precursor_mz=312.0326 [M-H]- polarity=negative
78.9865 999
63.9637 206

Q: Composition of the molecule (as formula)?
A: C11H11F4NO3S
Q: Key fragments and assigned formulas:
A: 78.9865 CH3O2S-; 63.9637 O2S-
Q: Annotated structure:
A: CS(=O)(=O)Cc1ccc(NC(=O)CC(F)(F)F)cc1F
Q: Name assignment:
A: 3,3,3-trifluoro-N-[3-fluoro-4-(methanesulfonylmethyl)phenyl]propanamide
Q: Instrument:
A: Bruker timsTOF Pro 2
Q: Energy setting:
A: 40 eV
Q: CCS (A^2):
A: 163.1
